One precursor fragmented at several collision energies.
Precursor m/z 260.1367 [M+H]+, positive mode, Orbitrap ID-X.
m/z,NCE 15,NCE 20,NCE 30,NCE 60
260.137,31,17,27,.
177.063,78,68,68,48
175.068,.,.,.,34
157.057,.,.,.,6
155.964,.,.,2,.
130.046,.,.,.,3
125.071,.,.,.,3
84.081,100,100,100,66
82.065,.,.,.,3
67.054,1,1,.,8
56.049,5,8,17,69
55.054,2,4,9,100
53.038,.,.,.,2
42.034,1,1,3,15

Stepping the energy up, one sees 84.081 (C5H10N+) lose its lead to 55.054 (C4H7+).
Q: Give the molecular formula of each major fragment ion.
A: 177.063 C7H8F3N2+; 84.081 C5H10N+; 56.049 C3H6N+; 55.054 C4H7+; 42.034 C2H4N+
Q: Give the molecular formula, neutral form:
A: C12H16F3N3
Q: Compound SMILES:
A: CN(c1ccnc(C(F)(F)F)c1)C1CCNCC1
